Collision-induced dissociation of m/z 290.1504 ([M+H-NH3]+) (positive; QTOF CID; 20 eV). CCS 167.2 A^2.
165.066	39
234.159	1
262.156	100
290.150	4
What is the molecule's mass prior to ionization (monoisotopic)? 306.1692. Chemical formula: C15H22N4O3. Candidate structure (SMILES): C(CC)n1nc(C(=O)N(C)C2(C(N)=O)CCCC2)ccc1=O. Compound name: N-(1-carbamoylcyclopentyl)-N-methyl-6-oxo-1-propyl-1,6-dihydropyridazine-3-carboxamide.
